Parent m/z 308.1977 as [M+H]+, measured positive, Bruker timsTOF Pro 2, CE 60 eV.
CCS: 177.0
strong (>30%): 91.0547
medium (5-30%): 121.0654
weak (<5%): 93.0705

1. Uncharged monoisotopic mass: 307.1896
2. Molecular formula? C16H25N3O3
3. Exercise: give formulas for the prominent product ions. 121.0654 C8H9O+; 93.0705 C7H9+; 91.0547 C7H7+
4. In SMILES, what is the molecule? O=C(NCCC(=O)NC(C)CC)NCc1ccccc1OC
